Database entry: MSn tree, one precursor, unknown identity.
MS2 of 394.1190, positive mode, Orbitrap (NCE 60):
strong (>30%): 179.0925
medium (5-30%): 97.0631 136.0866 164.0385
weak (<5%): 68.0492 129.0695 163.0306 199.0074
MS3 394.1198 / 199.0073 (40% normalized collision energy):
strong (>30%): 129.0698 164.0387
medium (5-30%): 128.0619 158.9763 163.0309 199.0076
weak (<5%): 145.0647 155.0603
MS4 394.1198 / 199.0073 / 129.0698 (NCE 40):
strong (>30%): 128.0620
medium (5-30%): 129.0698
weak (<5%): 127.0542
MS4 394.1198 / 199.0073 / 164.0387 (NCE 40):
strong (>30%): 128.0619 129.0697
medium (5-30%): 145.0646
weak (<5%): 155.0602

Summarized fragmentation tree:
C18H22Cl2N5O+, minus C8H13N5O gives C10H9Cl2+, minus Cl2 gives C10H9+
C18H22Cl2N5O+, minus C8H13N5O gives C10H9Cl2+, minus Cl gives C10H9Cl+
{"adduct": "[M+H]+", "formula": "C18H21Cl2N5O", "name": "2-(3,4-dichlorophenyl)-N-{2-methyl-5H,6H,7H,8H-[1,2,4]triazolo[1,5-a]pyridin-6-yl}pyrrolidine-1-carboxamide", "smiles": "Cc1nc2n(n1)CC(NC(=O)N1CCCC1c1ccc(Cl)c(Cl)c1)CC2"}
